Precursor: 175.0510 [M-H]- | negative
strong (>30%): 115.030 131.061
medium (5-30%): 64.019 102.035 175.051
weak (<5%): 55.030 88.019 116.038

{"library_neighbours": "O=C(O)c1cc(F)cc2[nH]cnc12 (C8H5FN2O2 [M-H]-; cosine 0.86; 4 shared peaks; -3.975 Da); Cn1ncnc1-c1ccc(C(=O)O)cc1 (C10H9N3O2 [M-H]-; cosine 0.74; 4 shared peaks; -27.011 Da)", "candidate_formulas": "C9H8N2O2 (-1.7 ppm), C4H9ClN6 (+3.1 ppm)", "formula": "C9H8N2O2", "fragments": "131.061 C8H7N2-; 116.038 C7H4N2-; 115.030 C7H3N2-; 102.035 C7H4N-", "smiles": "Cn1nc2ccccc2c1C(=O)O", "instrument": "Orbitrap ID-X, MSn scans merged into one pseudo-MS2", "collision_energy": "stepped or merged NCE 15/20/40/60"}
